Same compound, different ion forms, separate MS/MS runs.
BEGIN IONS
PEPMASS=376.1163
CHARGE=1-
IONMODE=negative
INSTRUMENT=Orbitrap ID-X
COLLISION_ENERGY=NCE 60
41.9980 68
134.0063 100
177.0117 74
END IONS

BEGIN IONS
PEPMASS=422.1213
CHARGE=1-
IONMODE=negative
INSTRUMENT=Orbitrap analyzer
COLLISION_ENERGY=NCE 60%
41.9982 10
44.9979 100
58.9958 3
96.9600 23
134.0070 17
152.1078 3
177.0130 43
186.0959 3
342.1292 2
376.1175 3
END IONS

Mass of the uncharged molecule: 377.1236 from 376.1163 as [M-H]-, 377.1231 from 422.1213 as [M+HCOO]-.
FORMULA	C18H23N3O2S2
FRAGMENTS	from the [M-H]- precursor, 41.9980 CNO-
SMILES	n1csc2cc(C(=O)NCC3(N4CCOCC4)CCSCC3)ccc12
